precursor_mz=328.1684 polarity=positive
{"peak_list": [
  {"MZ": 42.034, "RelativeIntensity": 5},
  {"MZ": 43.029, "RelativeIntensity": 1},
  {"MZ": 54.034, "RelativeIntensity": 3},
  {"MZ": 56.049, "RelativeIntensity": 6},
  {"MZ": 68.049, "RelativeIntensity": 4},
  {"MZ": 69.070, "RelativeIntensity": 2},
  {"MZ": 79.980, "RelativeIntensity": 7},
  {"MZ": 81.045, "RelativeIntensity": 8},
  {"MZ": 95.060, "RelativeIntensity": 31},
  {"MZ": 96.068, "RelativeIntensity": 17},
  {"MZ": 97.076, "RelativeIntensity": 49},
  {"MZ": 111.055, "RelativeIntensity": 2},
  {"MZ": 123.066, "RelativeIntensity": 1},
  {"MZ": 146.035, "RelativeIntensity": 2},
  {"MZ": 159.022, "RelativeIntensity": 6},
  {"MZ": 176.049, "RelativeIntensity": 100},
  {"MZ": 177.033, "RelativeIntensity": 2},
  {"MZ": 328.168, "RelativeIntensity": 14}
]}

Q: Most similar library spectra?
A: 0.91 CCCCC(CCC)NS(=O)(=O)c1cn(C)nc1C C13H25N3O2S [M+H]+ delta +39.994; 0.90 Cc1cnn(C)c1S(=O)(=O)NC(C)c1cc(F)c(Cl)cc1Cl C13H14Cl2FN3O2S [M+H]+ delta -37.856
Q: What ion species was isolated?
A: [M+H]+
Q: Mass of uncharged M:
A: 327.1617
Q: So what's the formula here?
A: C15H25N3O3S
Q: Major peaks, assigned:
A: 176.049 C5H10N3O2S+, 97.076 C5H9N2+, 96.068 C5H8N2+, 95.060 C5H7N2+, 81.045 C4H5N2+
Q: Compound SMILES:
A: Cc1nn(C)cc1S(=O)(=O)NC(=O)CC1CCC(C)(C)CC1
Q: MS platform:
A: Orbitrap ID-X, MSn scans merged into one pseudo-MS2
Q: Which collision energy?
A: NCE 20/30/40/60 merged
